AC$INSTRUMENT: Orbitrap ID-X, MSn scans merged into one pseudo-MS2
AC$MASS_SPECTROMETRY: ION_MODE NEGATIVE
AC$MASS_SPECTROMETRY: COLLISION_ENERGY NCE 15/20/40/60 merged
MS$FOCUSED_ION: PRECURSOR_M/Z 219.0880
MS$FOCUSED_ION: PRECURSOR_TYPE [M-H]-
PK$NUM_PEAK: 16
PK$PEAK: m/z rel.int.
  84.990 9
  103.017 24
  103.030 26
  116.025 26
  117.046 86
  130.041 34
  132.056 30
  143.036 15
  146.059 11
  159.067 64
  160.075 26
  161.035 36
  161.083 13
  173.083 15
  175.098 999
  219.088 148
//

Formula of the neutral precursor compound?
C10H12N4O2
Major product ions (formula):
175.098 C9H11N4-, 159.067 C8H7N4-, 117.046 C7H5N2-
RDBE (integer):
7
What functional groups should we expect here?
carboxylic acid, pyrimidine
What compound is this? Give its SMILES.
CN(C)c1ncnc2c1cc(C(=O)O)n2C
